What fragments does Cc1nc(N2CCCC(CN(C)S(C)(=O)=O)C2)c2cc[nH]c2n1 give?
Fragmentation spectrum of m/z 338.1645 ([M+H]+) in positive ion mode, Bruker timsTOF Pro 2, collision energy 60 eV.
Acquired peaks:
Ion at 106.0533, int. 10; Ion at 120.0576, int. 10; Ion at 121.0642, int. 34; Ion at 132.0563, int. 19; Ion at 133.0644, int. 47; Ion at 147.0804, int. 14; Ion at 161.0836, int. 54; Ion at 162.0905, int. 33; Ion at 173.0836, int. 14; Ion at 175.0989, int. 32; Ion at 187.0986, int. 78; Ion at 215.1297, int. 100
CCS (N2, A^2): 171.5
